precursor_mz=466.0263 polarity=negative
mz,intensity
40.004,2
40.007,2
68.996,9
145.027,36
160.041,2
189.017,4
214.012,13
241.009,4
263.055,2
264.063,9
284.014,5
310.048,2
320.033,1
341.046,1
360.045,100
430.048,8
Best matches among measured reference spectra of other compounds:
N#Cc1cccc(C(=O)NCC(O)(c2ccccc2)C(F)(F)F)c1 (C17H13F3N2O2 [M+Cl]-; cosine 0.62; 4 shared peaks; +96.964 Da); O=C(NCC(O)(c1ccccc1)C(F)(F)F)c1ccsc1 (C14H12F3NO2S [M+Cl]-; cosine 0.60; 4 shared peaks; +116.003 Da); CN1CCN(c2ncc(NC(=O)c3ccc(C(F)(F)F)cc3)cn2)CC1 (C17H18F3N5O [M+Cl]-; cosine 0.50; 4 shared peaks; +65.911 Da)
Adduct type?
[M+Cl]-
Based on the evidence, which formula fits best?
C17H10F9NO2
Which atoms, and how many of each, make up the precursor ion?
C17H10ClF9NO2-
Please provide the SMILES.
O=C(Nc1ccc(C(O)(C(F)(F)F)C(F)(F)F)cc1)c1ccc(C(F)(F)F)cc1
Which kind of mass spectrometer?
Orbitrap ID-X
CE:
60% (normalized)
